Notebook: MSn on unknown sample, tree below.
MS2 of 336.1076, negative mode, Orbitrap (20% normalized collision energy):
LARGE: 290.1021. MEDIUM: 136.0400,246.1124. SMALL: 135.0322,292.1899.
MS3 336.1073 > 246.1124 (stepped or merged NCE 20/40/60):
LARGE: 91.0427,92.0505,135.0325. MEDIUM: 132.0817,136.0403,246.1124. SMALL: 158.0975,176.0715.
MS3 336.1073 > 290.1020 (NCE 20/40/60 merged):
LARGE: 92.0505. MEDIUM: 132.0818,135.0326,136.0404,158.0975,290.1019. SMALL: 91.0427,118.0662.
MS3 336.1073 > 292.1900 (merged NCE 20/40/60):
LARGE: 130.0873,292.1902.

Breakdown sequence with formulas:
C16H18NO7- -(C2H2O4)-> C14H16NO3-
C16H18NO7- -(CH2O2)-> C15H16NO5-
Q: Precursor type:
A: [M+HCOO]-
Q: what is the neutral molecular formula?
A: C15H17NO5
Q: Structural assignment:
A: CC(O)C=CC1OC(=O)CC1Nc1ccc(C(=O)O)cc1
Q: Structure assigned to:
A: Obscurolide A1
